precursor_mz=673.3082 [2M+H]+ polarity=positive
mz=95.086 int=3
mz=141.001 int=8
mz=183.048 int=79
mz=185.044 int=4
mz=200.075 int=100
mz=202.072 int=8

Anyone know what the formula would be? C17H24N2O3S
MS2 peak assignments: 200.075 C9H14NO2S+; 183.048 C9H11O2S+; 141.001 C6H5O2S+
Structural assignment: O=C(NCCCS(=O)(=O)c1ccccc1)NC1CC2CCC1C2
Which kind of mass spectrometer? Bruker timsTOF Pro 2
Which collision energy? 60 eV
CCS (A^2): 266.7
